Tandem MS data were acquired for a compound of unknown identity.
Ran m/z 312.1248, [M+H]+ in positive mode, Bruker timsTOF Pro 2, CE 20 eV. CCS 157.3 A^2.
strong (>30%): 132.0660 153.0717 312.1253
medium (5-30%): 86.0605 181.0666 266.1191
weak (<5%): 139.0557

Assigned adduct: [M+H]+. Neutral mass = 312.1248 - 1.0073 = 311.1175 Da.
Searched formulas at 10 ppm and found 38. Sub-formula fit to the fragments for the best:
C15H18FNO5 +2.0 ppm, 100%
C11H17N7O2S +3.5 ppm, 100%
C18H17NO4 +5.7 ppm, 100%
C13H15F2N5O2 -6.0 ppm, 100%
C8H15F2N7O4 +7.0 ppm, 100%
NOTE: C15H18FNO5 and C18H17NO4 tie on coverage -> reporting C15H18FNO5 (+2.0 ppm, RDBE 7)
Taking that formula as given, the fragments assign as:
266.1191 C14H17FNO3+, loss of formic acid (or H2O + CO) (CH2O2)
181.0666 C10H10FO2+, loss of C5H9NO3
153.0717 C9H10FO+, loss of C6H9NO4
132.0660 C5H10NO3+, loss of C10H9FO2
86.0605 C4H8NO+, loss of C11H11FO4
Annotation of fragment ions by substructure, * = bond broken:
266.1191 *C1CN(C(=O)CCc2cccc(OC)c2F)CCO1
181.0666 *C(=O)CCc1cccc(OC)c1F
153.0717 *CCc1cccc(OC)c1F
132.0660 *N1CCOC(C(=O)O)C1
Structure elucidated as COc1cccc(CCC(=O)N2CCOC(C(=O)O)C2)c1F; its formula is C15H18FNO5.
